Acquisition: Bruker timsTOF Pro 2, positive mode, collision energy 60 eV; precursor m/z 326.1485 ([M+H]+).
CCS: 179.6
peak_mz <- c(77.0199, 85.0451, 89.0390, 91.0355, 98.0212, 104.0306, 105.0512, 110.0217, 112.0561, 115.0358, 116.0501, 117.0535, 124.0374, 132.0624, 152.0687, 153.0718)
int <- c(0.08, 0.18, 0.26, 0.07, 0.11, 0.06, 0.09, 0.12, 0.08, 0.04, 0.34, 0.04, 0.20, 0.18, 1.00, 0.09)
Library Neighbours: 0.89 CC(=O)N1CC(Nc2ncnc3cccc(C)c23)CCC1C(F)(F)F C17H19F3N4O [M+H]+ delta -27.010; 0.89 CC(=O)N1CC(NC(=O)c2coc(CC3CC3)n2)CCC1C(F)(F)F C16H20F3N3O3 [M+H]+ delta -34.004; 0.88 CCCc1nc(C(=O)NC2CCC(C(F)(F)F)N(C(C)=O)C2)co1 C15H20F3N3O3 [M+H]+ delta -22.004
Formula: C16H18F3N3O
Fragments: 152.0687 C6H9F3N+, 116.0501 C5H7FNO+, 89.0390 C7H5+
Groups: amide, secondary amine, nitrile, benzene ring, piperidine, trifluoromethyl
Smiles: CC(=O)N1CC(NCc2ccc(C#N)cc2)CCC1C(F)(F)F
